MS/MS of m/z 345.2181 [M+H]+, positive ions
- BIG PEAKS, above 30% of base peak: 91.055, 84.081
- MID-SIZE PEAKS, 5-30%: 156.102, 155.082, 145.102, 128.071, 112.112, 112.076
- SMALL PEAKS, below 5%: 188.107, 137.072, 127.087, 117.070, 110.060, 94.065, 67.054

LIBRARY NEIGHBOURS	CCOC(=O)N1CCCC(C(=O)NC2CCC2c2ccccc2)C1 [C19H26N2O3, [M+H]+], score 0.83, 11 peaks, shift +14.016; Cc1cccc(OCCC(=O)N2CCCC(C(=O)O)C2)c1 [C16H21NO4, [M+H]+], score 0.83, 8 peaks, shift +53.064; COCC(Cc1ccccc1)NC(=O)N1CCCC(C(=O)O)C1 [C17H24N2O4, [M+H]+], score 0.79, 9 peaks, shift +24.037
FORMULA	C20H28N2O3
SMILES	CCOC(=O)N1CCCC(C(=O)NCC2(c3ccccc3)CCC2)C1
INSTRUMENT	Bruker timsTOF Pro 2
COLLISION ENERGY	40 eV
CCS	182.9
